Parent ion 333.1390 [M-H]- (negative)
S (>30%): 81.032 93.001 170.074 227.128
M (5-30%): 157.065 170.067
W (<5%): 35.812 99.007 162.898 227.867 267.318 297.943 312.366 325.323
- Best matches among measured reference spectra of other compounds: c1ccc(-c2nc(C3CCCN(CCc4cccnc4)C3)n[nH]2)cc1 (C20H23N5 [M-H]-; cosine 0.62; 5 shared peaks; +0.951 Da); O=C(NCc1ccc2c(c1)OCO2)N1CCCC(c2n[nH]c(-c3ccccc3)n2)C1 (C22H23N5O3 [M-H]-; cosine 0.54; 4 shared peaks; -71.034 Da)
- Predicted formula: C16H22N4O2S
- Determine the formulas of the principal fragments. 227.128 C13H15N4-, 170.074 C10H8N3-, 93.001 C2H5O2S-
- Groups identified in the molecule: sulfone; tertiary amine; benzene ring; piperidine
- Which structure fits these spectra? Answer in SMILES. CS(=O)(=O)CCN1CCCC(c2n[nH]c(-c3ccccc3)n2)C1
- MS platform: Bruker timsTOF Pro 2
- Energy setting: 60 eV
- CCS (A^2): 205.0
